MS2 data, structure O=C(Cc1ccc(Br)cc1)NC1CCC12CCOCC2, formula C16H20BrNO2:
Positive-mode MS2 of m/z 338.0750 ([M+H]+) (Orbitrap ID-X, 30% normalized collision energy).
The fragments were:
strong (over 30%) | 81.0697 [C6H9+]	79.0541 [C6H7+]	125.0959 [C8H13O+]	213.9862 [C8H9BrNO+]
medium (5 to 30%) | 107.0854 [C8H11+]	168.9647 [C7H6Br+]	338.0749 [C16H21BrNO2+]	142.1225 [C8H16NO+]
